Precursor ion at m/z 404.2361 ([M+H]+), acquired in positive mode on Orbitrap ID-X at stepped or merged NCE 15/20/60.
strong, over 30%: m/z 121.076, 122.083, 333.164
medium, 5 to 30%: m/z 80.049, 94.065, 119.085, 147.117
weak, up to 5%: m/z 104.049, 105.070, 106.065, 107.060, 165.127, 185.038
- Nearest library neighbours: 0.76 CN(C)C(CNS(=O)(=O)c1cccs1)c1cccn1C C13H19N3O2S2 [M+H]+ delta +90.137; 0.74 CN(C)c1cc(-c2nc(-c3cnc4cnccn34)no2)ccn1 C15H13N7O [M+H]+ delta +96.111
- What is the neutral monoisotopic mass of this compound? 403.2293
- Which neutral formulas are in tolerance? C22H33N3O2S (-1.3 ppm), C16H36Cl2FN5O (+1.8 ppm), C20H27F2N7 (-1.9 ppm), C14H35ClFN7OS (-2.0 ppm), C11H30FN9O6 (-3.7 ppm); 34 CHNOPSFCl formulas within 5 ppm
- Chemical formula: C22H33N3O2S
- SMILES: Cc1c(C)c(C)c(S(=O)(=O)NCC(c2cccn2C)N2CCCC2)c(C)c1C
